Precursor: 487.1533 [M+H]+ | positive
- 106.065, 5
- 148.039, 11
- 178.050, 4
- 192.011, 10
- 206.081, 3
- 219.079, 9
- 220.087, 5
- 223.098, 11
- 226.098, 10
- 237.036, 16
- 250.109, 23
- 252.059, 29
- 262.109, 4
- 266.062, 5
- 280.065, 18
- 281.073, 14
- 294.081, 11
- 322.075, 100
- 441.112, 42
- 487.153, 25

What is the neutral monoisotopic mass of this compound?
486.1474
Based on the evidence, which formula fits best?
C25H22N6O3S
Precursor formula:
C25H23N6O3S+
Note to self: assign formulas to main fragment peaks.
441.112 C23H17N6O2S+; 322.075 C16H12N5OS+; 294.081 C15H12N5S+; 280.065 C14H10N5S+; 250.109 C14H12N5+
Any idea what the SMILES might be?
CCOC(=O)c1ccccc1NC(=O)CSc1nnc2c3cc(-c4ccc(C)cc4)nn3ccn12
Instrument:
Orbitrap ID-X, MSn scans merged into one pseudo-MS2
CE:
merged NCE 20/30/40/60
